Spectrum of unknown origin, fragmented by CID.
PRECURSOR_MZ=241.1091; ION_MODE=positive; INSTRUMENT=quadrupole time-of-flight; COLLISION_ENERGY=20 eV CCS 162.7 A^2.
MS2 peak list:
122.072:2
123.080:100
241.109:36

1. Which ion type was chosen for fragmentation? [M+H]+
2. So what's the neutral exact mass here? 240.1011
3. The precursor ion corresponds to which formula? C13H13N4O+
4. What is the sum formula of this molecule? C13H12N4O
5. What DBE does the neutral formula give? 10
6. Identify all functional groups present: nitrile; benzene ring
7. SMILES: N#Cc1ccc(OCc2nnc3n2CCC3)cc1
8. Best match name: 4-({5H,6H,7H-pyrrolo[2,1-c][1,2,4]triazol-3-yl}methoxy)benzonitrile
